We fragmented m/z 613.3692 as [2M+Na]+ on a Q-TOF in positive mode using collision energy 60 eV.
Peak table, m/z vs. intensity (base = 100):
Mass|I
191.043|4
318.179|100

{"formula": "C15H25N3O3", "smiles": "C1(NC(=O)NCCN2C(=O)CCC2=O)CCCC(C)CC1"}
